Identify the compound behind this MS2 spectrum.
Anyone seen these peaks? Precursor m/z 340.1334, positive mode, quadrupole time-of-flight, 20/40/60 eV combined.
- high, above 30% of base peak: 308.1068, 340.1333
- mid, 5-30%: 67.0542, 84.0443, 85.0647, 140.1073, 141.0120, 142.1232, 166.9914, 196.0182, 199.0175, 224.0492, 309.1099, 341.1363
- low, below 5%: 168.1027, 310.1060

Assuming [M+H]+, what neutral mass results? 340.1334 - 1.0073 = 339.1261 Da.
My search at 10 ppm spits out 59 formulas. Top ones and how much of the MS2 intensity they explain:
C13H15F2N7O2 +1.8 ppm, 72%
C15H21N3O4S +2.5 ppm, 81%
C14H23ClFNO5 +3.7 ppm, 73%
C13H23FNO6P +4.2 ppm, 63%
C10H22ClN7O2S +5.0 ppm, 62%
Going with C15H21N3O4S here - most fragments fit it, +2.5 ppm off, RDBE 7.
Key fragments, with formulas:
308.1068 C14H18N3O3S+, loss of methanol (CH4O)
224.0492 C9H10N3O2S+, loss of C6H12O2
166.9914 C6H3N2O2S+, loss of C9H19NO2
142.1232 C8H16NO+, loss of C7H6N2O3S
141.0120 C5H5N2OS+, loss of C10H17NO3
140.1073 C8H14NO+, loss of C7H8N2O3S
85.0647 C5H9O+, loss of C10H13N3O3S
84.0443 C4H6NO+, loss of C11H16N2O3S
67.0542 C5H7+, loss of C10H15N3O4S
Q: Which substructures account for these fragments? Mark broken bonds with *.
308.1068 *C(=O)c1c(C)nsc1NC(=O)N1CCCOC2CCCC21
166.9914 *C(=O)Nc1snc(C)c1C(*)=O
142.1232 *N1CCCOC2CCCC21
140.1073 *N1CCCOC2CCCC21
So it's COC(=O)c1c(C)nsc1NC(=O)N1CCCOC2CCCC21, which fits C15H21N3O4S.
